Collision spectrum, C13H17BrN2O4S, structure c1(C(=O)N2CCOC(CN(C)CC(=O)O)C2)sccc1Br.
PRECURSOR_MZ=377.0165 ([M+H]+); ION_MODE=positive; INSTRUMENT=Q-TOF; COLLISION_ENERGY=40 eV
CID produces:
ProductMz|Intensity|assignment
82.0649|2|C5H8N+
100.0759|3|C5H10NO+
128.0707|16|C6H10NO2+
174.9220|2|
188.9002|100|C5H2BrOS+
232.9270|11|C7H6BrO2S+
287.9696|2|C10H11BrNO2S+
Ion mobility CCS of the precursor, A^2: 169.4
